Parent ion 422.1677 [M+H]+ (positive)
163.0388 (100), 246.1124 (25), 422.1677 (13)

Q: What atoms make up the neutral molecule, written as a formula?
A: C21H22F3N3O3
Q: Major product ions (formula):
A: 246.1124 C14H16NO3+, 163.0388 C9H7O3+
Q: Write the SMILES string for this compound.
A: CN(c1ncccc1C(F)(F)F)C1CCCN(C(=O)c2cccc3c2OCCO3)C1
Q: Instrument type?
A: Orbitrap ID-X
Q: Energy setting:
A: 30% (normalized)
